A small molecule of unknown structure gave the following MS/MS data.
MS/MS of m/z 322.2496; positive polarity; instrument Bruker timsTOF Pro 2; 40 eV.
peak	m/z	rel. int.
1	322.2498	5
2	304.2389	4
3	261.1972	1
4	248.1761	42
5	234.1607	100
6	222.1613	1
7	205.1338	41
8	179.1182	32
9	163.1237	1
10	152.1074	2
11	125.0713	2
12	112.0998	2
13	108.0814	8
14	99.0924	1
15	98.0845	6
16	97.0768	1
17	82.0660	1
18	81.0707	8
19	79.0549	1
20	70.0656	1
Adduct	[M+H]+
Fragments	304.2389 C18H30N3O+; 248.1761 C14H22N3O+; 234.1607 C13H20N3O+; 205.1338 C12H17N2O+; 179.1182 C10H15N2O+; 108.0814 C7H10N+; 98.0845 C5H10N2+; 81.0707 C6H9+
Neutral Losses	H2O (water) to 304.2389
Formula	C18H31N3O2
Rdbe	5
Groups	amide, alcohol, tertiary amine, nitrile, piperazine
Smiles	CC(C)(C)C(O)CN1CCN(C(=O)C2(C#N)CCCCC2)CC1
